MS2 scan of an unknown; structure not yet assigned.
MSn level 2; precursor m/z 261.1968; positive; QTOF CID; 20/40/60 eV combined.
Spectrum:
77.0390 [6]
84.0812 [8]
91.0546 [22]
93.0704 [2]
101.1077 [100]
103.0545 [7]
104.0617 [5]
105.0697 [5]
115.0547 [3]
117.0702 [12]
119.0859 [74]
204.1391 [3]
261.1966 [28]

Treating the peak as [M+H]+ leaves a neutral of 261.1968 - 1.0073 = 260.1895 Da.
Filtering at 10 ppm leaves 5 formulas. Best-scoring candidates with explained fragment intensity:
C13H25FN2O2 -1.9 ppm, 44%
C16H24N2O +2.5 ppm, 98%
C9H21FN8 +8.5 ppm, 47%
With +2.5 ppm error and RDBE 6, C16H24N2O fits the fragments better than the alternatives.
Key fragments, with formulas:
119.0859 C9H11+, loss of C7H14N2O
117.0702 C9H9+, loss of C7H16N2O
105.0697 C8H9+, loss of C8H16N2O
104.0617 C8H8+, loss of C8H17N2O
103.0545 C8H7+, loss of C8H18N2O
101.1077 C5H13N2+, loss of C11H12O
91.0546 C7H7+, loss of C9H18N2O; benzyl/tropylium
84.0812 C5H10N+, loss of C11H15NO
77.0390 C6H5+, loss of C10H20N2O; phenyl
Substructures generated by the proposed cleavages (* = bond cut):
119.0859 *C(C)c1ccccc1C
117.0702 *C(C)c1ccccc1C
101.1077 *N1CCNCC1C
91.0546 *c1ccccc1C
Annotated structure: 3-(2-methylphenyl)-1-(2-methylpiperazin-1-yl)butan-1-one (C16H24N2O), Cc1ccccc1C(C)CC(=O)N1CCNCC1C
